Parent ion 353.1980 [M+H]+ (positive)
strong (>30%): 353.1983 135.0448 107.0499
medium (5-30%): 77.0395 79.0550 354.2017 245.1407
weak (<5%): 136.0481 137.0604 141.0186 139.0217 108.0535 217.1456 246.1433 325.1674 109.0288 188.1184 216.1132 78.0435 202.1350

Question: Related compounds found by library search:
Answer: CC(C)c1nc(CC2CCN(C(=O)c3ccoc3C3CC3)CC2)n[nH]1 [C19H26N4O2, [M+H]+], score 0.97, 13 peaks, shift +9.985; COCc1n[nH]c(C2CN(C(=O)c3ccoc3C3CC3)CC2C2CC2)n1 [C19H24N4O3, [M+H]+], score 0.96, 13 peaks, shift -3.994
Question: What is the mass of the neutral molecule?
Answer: 352.1899
Question: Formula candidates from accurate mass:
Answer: C20H24N4O2 (+2.3 ppm), C17H28ClF3N2 (+4.0 ppm), C15H30FN2O4P (-5.7 ppm), C15H24F4N4O (+6.0 ppm); 40 CHNOPSFCl formulas within 10 ppm
Question: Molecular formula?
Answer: C20H24N4O2
Question: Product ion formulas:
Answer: 245.1407 C13H17N4O+, 135.0448 C8H7O2+, 107.0499 C7H7O+, 79.0550 C6H7+, 77.0395 C6H5+
Question: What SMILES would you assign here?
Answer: O=C(c1ccoc1C1CC1)N1CC(c2nc(C3CC3)n[nH]2)C(C2CC2)C1
Question: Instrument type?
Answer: Bruker timsTOF Pro 2
Question: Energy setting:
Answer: stepped 20/40/60 eV
Question: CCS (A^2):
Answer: 185.3
